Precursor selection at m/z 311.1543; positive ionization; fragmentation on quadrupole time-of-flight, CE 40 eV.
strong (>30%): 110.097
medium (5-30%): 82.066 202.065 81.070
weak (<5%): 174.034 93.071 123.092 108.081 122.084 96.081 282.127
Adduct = [M+H]+
Formula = C14H22N4O2S
Smiles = Cn1nc(C2CC2)cc1S(=O)(=O)NC12CCCC1NCC2
Name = 3-cyclopropyl-1-methyl-N-{octahydrocyclopenta[b]pyrrol-3a-yl}-1H-pyrazole-5-sulfonamide
